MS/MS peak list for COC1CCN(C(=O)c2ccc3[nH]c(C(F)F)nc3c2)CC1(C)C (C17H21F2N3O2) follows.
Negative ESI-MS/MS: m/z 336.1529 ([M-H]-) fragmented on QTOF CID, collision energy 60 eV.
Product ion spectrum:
productMz = { 127.030, 141.046, 146.028, 166.036, 168.021, 181.028, 182.036, 202.043, 221.069, 222.047, 250.098, 264.113, 270.104, 290.110, 304.127, 316.145 };
h = { 100, 6, 22, 39, 7, 6, 18, 3, 2, 6, 6, 6, 3, 3, 2, 10 };
ion = ["C8H3N2-", "", "C8H3FN2-", "C8H4F2N2-", "C9H2N3O-", "", "C10H4N3O-", "C10H5FN3O-", "", "", "C15H12N3O-", "C16H14N3O-", "C15H13FN3O-", "C15H14F2N3O-", "C16H16F2N3O-", "C17H19FN3O2-"]
